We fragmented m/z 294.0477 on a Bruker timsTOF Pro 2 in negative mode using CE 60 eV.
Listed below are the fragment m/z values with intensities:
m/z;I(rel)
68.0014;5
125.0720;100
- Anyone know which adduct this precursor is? [M-H]-
- Formula: C13H14ClN3OS
- So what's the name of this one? N-[5-(4-chlorophenyl)-1,3,4-thiadiazol-2-yl]-2,2-dimethylpropanamide
- SMILES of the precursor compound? CC(C)(C)C(=O)Nc1nnc(-c2ccc(Cl)cc2)s1
